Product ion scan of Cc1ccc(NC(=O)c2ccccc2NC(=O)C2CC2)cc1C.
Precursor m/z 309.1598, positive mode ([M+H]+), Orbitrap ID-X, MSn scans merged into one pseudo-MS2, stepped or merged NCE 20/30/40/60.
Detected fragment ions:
41.0386/127 [C3H5+],
63.0228/43,
64.0181/35 [C4H2N+],
65.0385/48,
69.0334/497 [C4H5O+],
90.0337/230 [C6H4N+],
92.0494/90 [C6H6N+],
115.0542/88,
120.0443/149 [C7H6NO+],
132.0807/28 [C9H10N+],
142.0651/62 [C10H8N+],
146.0235/199 [C8H4NO2+],
146.0599/31 [C9H8NO+],
160.0756/61 [C10H10NO+],
170.0601/90 [C11H8NO+],
188.0705/1000 [C11H10NO2+]
